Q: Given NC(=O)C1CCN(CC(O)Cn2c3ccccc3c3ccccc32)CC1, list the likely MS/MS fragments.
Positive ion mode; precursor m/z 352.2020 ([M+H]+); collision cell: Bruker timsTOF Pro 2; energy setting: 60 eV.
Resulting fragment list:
180.0819 999 C13H10N+
152.0629 155
153.0705 100
141.1034 70 C7H13N2O+
206.0973 65 C15H12N+
204.0812 56 C15H10N+
96.0819 52 C6H10N+
98.0608 52 C5H8NO+
Collision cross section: 182.8
